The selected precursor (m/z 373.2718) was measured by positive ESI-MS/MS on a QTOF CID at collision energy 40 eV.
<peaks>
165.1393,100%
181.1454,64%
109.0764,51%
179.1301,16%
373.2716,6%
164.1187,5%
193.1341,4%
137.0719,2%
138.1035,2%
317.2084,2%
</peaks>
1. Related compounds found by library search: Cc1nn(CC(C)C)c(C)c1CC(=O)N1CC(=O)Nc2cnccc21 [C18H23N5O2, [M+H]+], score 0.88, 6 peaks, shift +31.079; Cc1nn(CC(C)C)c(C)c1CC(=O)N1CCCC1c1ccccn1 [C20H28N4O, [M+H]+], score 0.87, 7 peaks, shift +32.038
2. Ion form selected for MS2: [M+H]+
3. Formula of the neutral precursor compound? C20H32N6O
4. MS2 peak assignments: 193.1341 C11H17N2O+, 181.1454 C9H17N4+, 179.1301 C9H15N4+, 165.1393 C10H17N2+, 164.1187 C9H14N3+, 109.0764 C6H9N2+
5. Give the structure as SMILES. CCc1nc(C2CCN(C(=O)Cc3c(C)nn(CC(C)C)c3C)CC2)n[nH]1
